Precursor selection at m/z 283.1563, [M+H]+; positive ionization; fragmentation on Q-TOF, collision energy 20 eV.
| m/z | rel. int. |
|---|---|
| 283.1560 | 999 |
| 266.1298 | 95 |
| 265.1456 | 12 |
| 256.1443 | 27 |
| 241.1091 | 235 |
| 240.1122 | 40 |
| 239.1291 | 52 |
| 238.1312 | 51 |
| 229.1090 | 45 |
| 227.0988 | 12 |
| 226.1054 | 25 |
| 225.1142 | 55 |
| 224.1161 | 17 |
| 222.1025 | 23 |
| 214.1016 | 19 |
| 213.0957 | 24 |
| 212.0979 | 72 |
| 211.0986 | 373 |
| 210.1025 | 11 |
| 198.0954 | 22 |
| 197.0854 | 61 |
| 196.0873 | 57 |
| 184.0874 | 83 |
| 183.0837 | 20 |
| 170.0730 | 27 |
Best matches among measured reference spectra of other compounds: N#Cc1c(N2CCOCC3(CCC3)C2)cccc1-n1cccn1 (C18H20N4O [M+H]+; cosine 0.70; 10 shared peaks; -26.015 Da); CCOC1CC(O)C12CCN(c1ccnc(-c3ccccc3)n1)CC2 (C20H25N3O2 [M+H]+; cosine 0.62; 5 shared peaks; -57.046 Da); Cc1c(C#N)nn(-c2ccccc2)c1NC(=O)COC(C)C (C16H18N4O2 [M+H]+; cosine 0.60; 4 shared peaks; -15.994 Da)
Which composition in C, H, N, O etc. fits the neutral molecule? C16H18N4O
What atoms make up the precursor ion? C16H19N4O+
Annotate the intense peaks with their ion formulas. 266.1298 C16H16N3O+; 241.1091 C13H13N4O+; 239.1291 C14H15N4+; 229.1090 C12H13N4O+; 225.1142 C13H13N4+; 211.0986 C12H11N4+; 196.0873 C12H10N3+; 184.0874 C11H10N3+
Which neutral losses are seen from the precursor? H3N (ammonia) to 266.1298
Inferred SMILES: CC1COCCN(c2cccc(-n3cccn3)c2C#N)C1
